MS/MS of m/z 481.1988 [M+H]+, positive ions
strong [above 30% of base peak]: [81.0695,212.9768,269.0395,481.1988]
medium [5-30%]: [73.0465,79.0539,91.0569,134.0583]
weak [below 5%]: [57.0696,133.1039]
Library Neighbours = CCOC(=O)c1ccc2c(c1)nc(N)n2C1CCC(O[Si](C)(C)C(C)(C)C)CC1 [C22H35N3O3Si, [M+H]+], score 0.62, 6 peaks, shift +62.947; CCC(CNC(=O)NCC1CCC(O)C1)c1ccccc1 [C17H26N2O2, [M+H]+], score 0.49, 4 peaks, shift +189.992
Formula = C22H37BrN4OSi
Fragments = 269.0395 C10H14BrN4+, 212.9768 C6H6BrN4+, 81.0695 C6H9+, 79.0539 C6H7+, 73.0465 C3H9Si+
Smiles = CCCCNc1ncc2c(Br)cn(C3CCC(O[Si](C)(C)C(C)(C)C)CC3)c2n1
Instrument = Orbitrap ID-X
Collision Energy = NCE 20/60 merged
